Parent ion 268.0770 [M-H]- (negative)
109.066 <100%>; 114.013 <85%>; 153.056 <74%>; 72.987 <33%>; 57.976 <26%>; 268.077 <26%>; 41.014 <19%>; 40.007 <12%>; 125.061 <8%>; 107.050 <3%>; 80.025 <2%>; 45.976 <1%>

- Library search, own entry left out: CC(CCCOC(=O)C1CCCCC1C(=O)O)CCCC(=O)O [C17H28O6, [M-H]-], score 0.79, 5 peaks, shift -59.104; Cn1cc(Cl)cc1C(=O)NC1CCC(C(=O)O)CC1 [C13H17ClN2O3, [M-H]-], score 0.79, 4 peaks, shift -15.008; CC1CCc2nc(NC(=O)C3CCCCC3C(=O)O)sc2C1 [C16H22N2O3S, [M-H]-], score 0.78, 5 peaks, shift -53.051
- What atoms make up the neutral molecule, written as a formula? C11H15N3O3S
- Label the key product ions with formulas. 153.056 C8H9O3-; 125.061 C7H9O2-; 114.013 C3H4N3S-; 109.066 C7H9O-
- Inferred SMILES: Cc1nnc(NC(=O)C2CCCCC2C(=O)O)s1
- MS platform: Orbitrap ID-X, MSn scans merged into one pseudo-MS2
- Collision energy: NCE 15/20/40/60 merged
